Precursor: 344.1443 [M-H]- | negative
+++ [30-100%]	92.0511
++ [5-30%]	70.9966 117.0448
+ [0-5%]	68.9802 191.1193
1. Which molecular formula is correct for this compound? C18H23N3O2S
2. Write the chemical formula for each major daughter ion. 117.0448 C7H5N2-; 92.0511 C6H6N-
3. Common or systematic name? N-(butan-2-yl)-2-[2-(2-ethyl-1,3-thiazol-4-yl)acetamido]benzamide
4. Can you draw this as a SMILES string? CCc1nc(CC(=O)Nc2ccccc2C(=O)NC(C)CC)cs1
5. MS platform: Bruker timsTOF Pro 2
6. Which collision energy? 60 eV
7. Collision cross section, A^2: 186.7
